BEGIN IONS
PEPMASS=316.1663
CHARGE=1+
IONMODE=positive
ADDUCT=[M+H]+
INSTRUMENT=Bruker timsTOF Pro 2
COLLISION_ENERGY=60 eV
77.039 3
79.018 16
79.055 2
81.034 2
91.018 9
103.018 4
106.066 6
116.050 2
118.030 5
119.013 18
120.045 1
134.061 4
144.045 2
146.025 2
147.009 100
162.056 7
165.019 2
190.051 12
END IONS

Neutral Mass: 315.1583
Precursor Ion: C17H22N3O3+
Fragments: 190.051 C10H8NO3+; 162.056 C9H8NO2+; 147.009 C8H3O3+; 119.013 C7H3O2+; 91.018 C6H3O+
Diagnostic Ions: 77.039 = phenyl
Formula: C17H21N3O3
Rdbe: 9
Groups: amide; lactam; primary amine; benzene ring; pyrrolidine
Smiles: NC1CN(C(=O)c2ccc3c(c2)C(=O)NCCO3)CC12CCC2
